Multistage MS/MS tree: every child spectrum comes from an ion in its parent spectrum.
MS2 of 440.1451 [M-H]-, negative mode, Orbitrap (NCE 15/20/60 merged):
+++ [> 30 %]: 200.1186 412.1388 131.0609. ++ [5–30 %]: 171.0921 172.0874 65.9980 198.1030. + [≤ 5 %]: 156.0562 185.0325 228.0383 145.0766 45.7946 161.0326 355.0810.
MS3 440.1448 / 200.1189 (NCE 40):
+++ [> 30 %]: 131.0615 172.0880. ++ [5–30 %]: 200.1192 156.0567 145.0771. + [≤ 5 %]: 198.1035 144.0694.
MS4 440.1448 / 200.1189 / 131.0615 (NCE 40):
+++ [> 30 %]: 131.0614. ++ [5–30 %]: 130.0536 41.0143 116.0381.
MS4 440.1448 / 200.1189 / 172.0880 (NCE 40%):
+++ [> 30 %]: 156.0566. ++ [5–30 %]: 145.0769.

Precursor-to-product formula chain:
C21H17F3N7O-, minus C9H3F3N4O gives C12H14N3-, minus C4H7N gives C8H7N2-
C21H17F3N7O-, minus C9H3F3N4O gives C12H14N3-, minus C2H4 gives C10H10N3-
formula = C21H18F3N7O
smiles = Cc1ccc2nc(C3CCCN3C(=O)c3cn(-c4ccc(C(F)(F)F)cn4)nn3)[nH]c2c1
